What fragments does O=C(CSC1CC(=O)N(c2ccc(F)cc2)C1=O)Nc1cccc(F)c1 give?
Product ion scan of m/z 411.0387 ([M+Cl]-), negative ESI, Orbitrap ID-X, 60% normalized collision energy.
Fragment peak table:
INTENSE: 41.998 [CNO-] / 72.975 [C2HOS-] / 110.040 [C6H5FN-] / 184.023
MODERATE: 141.017
FAINT: 60.975 / 127.002
